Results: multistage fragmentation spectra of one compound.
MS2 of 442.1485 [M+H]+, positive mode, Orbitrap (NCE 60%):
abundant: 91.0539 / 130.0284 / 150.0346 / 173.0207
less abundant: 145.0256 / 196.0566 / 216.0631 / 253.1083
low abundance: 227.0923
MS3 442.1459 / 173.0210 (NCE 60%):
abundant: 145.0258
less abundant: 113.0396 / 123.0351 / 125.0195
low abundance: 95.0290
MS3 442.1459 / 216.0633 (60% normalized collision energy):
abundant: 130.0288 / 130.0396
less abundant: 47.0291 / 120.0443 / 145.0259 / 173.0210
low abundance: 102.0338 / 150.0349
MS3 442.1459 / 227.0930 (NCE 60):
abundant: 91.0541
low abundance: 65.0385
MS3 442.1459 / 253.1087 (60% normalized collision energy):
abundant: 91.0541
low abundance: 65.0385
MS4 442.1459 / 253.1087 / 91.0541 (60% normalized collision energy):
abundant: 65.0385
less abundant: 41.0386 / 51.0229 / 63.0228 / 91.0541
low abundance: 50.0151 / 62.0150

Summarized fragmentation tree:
C22H19F3N5O2+, minus C14H15N5O gives C8H4F3O+
C22H19F3N5O2+, minus C12H10N4O gives C10H9F3NO+
C22H19F3N5O2+, minus C10H8F3NO gives C12H11N4O+
C22H19F3N5O2+, minus C8H6F3NO gives C14H13N4O+, minus C7H6N4O gives C7H7+
Molecular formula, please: C22H18F3N5O2. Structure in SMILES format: n1(Cc2ccccc2)cnc2c(cnn2CCNC(=O)c2ccccc2C(F)(F)F)c1=O.
